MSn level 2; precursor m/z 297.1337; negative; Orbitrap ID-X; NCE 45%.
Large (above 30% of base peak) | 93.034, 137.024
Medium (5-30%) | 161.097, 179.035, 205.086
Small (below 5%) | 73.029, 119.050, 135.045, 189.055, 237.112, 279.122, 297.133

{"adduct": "[M-H]-", "formula": "C15H22O6", "groups": "carboxylic acid; phenol; alcohol; benzene ring", "name": "3-hydroxy-4-(2,6,7-trihydroxy-6-methylheptan-2-yl)benzoic acid", "smiles": "CC(O)(CO)CCCC(C)(O)c1ccc(C(=O)O)cc1O"}
